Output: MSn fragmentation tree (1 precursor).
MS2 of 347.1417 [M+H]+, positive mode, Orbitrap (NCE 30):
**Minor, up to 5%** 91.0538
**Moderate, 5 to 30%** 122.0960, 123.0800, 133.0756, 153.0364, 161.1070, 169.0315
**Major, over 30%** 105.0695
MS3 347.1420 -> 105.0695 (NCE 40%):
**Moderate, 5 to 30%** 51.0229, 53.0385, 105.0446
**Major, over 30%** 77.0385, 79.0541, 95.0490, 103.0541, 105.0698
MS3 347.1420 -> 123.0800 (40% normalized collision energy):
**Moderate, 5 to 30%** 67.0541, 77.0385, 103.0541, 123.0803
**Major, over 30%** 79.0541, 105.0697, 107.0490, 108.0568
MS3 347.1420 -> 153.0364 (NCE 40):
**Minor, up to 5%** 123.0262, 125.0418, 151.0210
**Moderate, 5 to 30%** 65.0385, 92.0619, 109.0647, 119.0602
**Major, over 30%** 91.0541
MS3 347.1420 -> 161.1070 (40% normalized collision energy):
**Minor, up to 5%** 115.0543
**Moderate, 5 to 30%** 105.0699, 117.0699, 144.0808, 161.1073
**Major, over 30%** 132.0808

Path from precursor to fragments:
C18H23N2O3S+ -(C10H14N2O3S)-> C8H9+
C18H23N2O3S+ -(C10H14N2O2)-> C8H9OS+
C18H23N2O3S+ -(C8H10O3S)-> C10H13N2+
Top-ranked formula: C18H22N2O3S. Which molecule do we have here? 2-(2,5-dimethylphenylsulfonamido)-N-phenethylacetamide. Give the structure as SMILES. Cc1ccc(C)c(S(=O)(=O)NCC(=O)NCCc2ccccc2)c1.
